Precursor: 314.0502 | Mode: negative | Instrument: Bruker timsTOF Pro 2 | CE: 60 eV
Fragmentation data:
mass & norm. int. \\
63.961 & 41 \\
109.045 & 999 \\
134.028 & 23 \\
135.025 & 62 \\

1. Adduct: [M-H]-
2. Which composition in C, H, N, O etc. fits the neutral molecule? C13H14FNO5S
3. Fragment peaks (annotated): 109.045 C7H6F-; 63.961 O2S-
4. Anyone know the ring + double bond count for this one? 7
5. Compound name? 4-[2-(4-fluorophenyl)acetyl]-1,1-dioxo-1lambda6-thiomorpholine-3-carboxylic acid
6. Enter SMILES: S1(=O)(=O)CCN(C(=O)Cc2ccc(F)cc2)C(C(=O)O)C1
